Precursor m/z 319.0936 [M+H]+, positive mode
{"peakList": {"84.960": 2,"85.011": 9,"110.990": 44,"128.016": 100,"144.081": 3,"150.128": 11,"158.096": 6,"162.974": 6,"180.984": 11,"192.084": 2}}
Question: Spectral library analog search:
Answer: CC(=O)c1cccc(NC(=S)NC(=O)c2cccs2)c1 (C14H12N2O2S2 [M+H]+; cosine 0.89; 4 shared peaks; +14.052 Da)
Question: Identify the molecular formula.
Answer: C16H18N2OS2
Question: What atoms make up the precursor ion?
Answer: C16H19N2OS2+
Question: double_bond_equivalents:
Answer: 9
Question: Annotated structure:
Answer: CCC(C)c1ccccc1NC(=S)NC(=O)c1cccs1
Question: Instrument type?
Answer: Orbitrap ID-X
Question: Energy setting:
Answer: 30% (normalized)
